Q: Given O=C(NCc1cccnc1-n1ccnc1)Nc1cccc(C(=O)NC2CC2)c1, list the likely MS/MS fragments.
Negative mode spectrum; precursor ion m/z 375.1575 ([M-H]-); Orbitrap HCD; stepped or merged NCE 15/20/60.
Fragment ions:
mass = [41.9981, 50.0031, 67.0296, 92.0500, 93.0453, 135.0557, 144.0561, 148.0762, 173.0828, 175.0870, 199.0617, 307.0998, 307.1186, 375.1571];
height = [11, 3, 23, 18, 4, 2, 13, 3, 2, 81, 100, 3, 10, 4];
